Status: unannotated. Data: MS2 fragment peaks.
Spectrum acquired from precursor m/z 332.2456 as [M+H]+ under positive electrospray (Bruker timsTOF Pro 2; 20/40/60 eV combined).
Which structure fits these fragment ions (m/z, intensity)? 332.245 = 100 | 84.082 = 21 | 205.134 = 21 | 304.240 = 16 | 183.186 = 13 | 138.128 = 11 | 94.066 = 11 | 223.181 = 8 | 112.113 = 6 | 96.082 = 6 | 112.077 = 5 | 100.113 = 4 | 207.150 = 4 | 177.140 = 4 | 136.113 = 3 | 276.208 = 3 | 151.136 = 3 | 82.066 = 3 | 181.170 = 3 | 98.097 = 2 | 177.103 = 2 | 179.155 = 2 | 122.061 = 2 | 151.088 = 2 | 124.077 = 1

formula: C18H29N5O
smiles: O=C(Cn1cc(C2CC2)nn1)N1CCCC(N2CCCCCC2)C1
name: 1-[3-(azepan-1-yl)piperidin-1-yl]-2-(4-cyclopropyl-1H-1,2,3-triazol-1-yl)ethan-1-one
